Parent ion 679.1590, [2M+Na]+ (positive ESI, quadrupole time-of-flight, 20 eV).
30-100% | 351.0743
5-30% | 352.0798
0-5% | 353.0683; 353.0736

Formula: C15H15F3N2OS
Rdbe: 8
Groups: urea, benzene ring, thiophene, trifluoromethyl
Smiles: O=C(NCCc1cccs1)NCc1cccc(C(F)(F)F)c1
